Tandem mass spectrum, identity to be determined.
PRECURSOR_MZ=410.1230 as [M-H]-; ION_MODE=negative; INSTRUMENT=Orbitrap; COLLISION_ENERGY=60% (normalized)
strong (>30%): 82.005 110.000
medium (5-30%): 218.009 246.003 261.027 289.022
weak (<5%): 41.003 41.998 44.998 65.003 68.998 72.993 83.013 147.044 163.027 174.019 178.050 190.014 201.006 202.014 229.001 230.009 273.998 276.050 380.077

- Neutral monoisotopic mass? 411.1318
- Precursor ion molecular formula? C22H20NO7-
- Product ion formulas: 110.000 C5H2O3-; 82.005 C4H2O2-
- Suggest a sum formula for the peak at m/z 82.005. C4H2O2-
- Loss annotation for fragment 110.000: C17H18NO4
- Determine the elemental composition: C22H21NO7
- Determine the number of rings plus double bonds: 13
- What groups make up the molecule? amide, methoxy, benzene ring
- Candidate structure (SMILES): COc1cc(NC(=O)c2cc(=O)c(OCc3ccccc3)co2)cc(OC)c1OC
